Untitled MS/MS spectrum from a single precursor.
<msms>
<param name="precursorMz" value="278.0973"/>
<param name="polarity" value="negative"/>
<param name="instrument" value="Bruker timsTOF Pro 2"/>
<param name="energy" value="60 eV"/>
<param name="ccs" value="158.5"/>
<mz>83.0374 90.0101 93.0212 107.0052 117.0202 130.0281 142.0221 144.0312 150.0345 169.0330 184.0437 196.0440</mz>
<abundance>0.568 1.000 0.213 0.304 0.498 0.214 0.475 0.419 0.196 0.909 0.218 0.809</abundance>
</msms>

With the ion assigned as [M-H]-, the free molecule has mass 278.0973 + 1.0073 = 279.1046.
23 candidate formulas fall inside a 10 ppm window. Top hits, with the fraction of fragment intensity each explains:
C11H11F2N7 +0.6 ppm, 100%
C13H17N3O2S +1.5 ppm, 88%
C11H19FNO4P +3.6 ppm, 81%
C11H22NO3PS -4.4 ppm, 77%
Most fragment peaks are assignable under C11H11F2N7, so it is kept (+0.6 ppm, RDBE 9).
Explaining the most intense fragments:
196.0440 C7H4F2N5-, loss of C4H6N2
184.0437 C6H4F2N5-, loss of C5H6N2
169.0330 C6H3F2N4-, loss of C5H7N3
144.0312 C6H2N5-, loss of C5H8F2N2
117.0202 C5HN4-, loss of C6H9F2N3
Cleaved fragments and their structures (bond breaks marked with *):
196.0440 *CNc1cc(C(F)F)nc2ncnn12
184.0437 *Nc1cc(C(F)F)nc2ncnn12
169.0330 *c1cc(C(F)F)nc2ncnn12
144.0312 *CNc1cc(*)nc2ncnn12
Thus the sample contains 5-(difluoromethyl)-N-[2-(1H-pyrazol-3-yl)ethyl]-[1,2,4]triazolo[1,5-a]pyrimidin-7-amine (C11H11F2N7), drawn as FC(F)c1cc(NCCc2cc[nH]n2)n2ncnc2n1.
